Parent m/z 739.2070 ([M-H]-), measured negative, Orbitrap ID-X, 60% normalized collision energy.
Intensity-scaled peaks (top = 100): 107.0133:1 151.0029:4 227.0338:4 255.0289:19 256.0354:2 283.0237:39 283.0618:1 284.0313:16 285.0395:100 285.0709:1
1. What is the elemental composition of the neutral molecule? C33H40O19
2. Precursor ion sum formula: C33H39O19-
3. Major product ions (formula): 285.0395 C15H9O6-; 284.0313 C15H8O6-; 283.0237 C15H7O6-; 255.0289 C14H7O5-; 151.0029 C7H3O4-
4. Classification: Phenylpropanoids and polyketides / Flavonoids
5. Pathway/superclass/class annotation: Shikimates and Phenylpropanoids > Flavonoids > Flavonols
6. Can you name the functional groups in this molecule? phenol, alcohol, glycoside, benzene ring
7. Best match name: Grosvenorine
8. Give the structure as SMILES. CC1OC(Oc2c(-c3ccc(O)cc3)oc3cc(OC4OC(C)C(O)C(O)C4OC4OC(CO)C(O)C(O)C4O)cc(O)c3c2=O)C(O)C(O)C1O
9. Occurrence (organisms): Sedum sarmentosum
